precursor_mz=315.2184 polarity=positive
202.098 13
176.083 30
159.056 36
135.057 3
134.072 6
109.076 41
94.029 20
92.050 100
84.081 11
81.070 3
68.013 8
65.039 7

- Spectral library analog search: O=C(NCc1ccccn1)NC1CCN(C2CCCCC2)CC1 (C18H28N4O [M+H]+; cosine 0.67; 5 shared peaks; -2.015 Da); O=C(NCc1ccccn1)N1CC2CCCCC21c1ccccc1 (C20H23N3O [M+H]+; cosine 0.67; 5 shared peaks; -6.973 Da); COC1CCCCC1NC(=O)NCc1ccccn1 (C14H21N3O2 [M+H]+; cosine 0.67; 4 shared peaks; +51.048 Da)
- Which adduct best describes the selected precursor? [M+H]+
- How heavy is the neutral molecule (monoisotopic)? 314.2107
- From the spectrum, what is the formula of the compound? C18H26N4O
- Fragment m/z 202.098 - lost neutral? C7H15N
- What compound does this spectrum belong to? 7-methyl-2-[(2,2,6,6-tetramethylpiperidin-4-yl)amino]-4H-pyrido[1,2-a]pyrimidin-4-one
- 2D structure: CC1(C)CC(Nc2cc(=O)n3cc(C)ccc3n2)CC(C)(C)N1
- MS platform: Bruker timsTOF Pro 2
- Collision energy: 60 eV
- Collision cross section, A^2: 177.0
